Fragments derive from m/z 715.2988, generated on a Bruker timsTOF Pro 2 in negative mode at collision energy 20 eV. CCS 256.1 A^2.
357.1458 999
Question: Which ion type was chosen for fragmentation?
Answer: [2M-H]-
Question: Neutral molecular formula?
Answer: C19H22N2O5
